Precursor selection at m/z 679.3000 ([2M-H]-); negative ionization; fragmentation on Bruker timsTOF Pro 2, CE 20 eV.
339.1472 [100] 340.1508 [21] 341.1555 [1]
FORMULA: C18H20N4O3
RDBE: 11
